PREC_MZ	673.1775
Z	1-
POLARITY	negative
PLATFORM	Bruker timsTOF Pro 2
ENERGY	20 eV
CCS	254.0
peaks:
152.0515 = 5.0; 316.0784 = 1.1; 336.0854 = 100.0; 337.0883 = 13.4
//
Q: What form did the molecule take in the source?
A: [2M-H]-
Q: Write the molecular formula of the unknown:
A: C17H14F3NO3
Q: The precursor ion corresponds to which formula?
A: C34H27F6N2O6-
Q: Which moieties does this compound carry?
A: carboxylic acid; amide; benzene ring; aryl fluoride
Q: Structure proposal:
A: c1(C(CC(=O)O)NC(=O)c2cc(C)cc(F)c2)ccc(F)cc1F
Q: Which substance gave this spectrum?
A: 3-(2,4-difluorophenyl)-3-[(3-fluoro-5-methylphenyl)formamido]propanoic acid
